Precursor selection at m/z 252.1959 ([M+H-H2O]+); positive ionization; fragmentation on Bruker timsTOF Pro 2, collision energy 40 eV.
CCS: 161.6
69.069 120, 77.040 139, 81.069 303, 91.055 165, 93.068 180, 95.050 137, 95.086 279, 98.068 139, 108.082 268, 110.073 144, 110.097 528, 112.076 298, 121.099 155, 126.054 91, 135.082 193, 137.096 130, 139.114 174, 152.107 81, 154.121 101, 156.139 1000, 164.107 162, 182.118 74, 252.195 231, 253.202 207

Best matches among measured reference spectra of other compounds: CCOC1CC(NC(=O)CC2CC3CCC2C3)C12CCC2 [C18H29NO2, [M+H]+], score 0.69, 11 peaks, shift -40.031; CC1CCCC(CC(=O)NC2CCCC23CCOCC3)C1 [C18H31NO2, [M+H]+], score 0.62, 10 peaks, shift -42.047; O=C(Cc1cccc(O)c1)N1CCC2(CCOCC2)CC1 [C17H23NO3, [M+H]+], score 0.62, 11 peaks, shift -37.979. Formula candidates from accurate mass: C15H27NO3 (+0.4 ppm), C13H24FN5 (-8.9 ppm), C13H26F3NO (+9.4 ppm); 4 CHNOPSFCl formulas within 10 ppm. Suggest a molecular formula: C15H27NO3. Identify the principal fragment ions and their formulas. 156.139 C9H18NO+; 110.097 C7H12N+; 81.069 C6H9+. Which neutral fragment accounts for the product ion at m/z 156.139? C6H8O. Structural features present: amide; alcohol; piperidine. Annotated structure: CC(C)C(O)CC(=O)N1CCC2(CCOCC2)CC1.
